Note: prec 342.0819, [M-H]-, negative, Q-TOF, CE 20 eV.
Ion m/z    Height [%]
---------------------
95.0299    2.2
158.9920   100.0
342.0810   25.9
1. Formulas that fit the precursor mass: C15H18FNO5S (+0.6 ppm), C10H22ClN5O2S2 (-3.4 ppm), C8H16ClF2N9S (-4.1 ppm), C10H19ClF5N3S (-4.8 ppm); 81 CHNOPSFCl formulas within 10 ppm
2. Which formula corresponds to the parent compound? C15H18FNO5S
3. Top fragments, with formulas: 158.9920 C6H4FO2S-
4. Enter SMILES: CC(CS(=O)(=O)c1ccc(F)cc1)C(=O)N1CCC(C(=O)O)C1
